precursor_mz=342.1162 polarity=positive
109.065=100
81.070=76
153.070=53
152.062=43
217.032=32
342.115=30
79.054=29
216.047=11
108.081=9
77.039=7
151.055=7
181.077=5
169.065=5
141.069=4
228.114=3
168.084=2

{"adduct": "[M+H-NH3]+", "formula": "C19H22N2O3S", "smiles": "NC(=O)C1CCCCC1NS(=O)(=O)c1ccc(-c2ccccc2)cc1", "instrument": "Bruker timsTOF Pro 2", "collision_energy": "stepped 20/40/60 eV", "ccs": "186.6"}
